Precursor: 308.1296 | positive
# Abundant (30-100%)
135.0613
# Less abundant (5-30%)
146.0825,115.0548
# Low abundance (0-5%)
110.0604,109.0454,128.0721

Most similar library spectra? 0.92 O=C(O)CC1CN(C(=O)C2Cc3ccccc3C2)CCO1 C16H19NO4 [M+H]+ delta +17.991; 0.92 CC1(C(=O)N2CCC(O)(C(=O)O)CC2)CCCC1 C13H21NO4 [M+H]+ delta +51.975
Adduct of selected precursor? [M+H]+
Which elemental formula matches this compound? C16H18FNO4
Output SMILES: O=C(C1CCc2cc(F)ccc21)N1CCC(O)(C(=O)O)CC1
MS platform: Bruker timsTOF Pro 2
Energy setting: 40 eV
CCS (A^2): 169.3
